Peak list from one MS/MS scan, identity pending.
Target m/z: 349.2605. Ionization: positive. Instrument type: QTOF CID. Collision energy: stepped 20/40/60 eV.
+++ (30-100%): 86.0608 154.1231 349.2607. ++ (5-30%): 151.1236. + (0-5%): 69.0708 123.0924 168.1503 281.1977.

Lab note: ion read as [M+H]+, so M = 349.2605 - 1.0073 = 348.2532 Da.
15 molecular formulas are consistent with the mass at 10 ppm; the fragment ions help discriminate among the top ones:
C16H33FN4O3 -1.3 ppm, 97%
C19H32N4O2 +2.0 ppm, 100%
C17H37N2O3P -2.7 ppm, 91%
C12H29FN10O +6.4 ppm, 100%
C16H36N4O2S -7.7 ppm, 88%
Tie-break: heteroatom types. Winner C19H32N4O2 (+2.0 ppm, RDBE 6); runner-up C12H29FN10O needs more element kinds.
Candidate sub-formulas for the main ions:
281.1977 C14H25N4O2+, loss of C5H8
168.1503 C9H18N3+, loss of C10H15NO2
154.1231 C9H16NO+, loss of C10H17N3O
151.1236 C9H15N2+, loss of C10H18N2O2
86.0608 C4H8NO+, loss of C15H25N3O
Assign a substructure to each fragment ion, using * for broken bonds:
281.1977 *N1CCOCC1C(=O)NC(C)Cc1c(C)nn(C)c1C
168.1503 *NC(C)Cc1c(C)nn(C)c1C
154.1231 *C1COCCN1C1CCCC1
151.1236 *C(C)Cc1c(C)nn(C)c1C
ID: C1CCC(N2CCOCC2C(=O)NC(C)Cc2c(C)nn(C)c2C)C1  FORMULA: C19H32N4O2
